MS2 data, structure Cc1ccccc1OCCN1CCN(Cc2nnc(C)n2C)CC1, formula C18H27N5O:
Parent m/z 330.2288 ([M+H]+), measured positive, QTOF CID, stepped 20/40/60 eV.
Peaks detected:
97.0768 4% (C5H9N2+) / 97.0896 3% (C6H11N+) / 98.0852 14% (C5H10N2+) / 101.1085 4% (C5H13N2+) / 111.0929 3% (C6H11N2+) / 126.1161 9% (C7H14N2+) / 233.1662 100% (C14H21N2O+) / 330.2300 40% (C18H28N5O+)
Collision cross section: 180.1
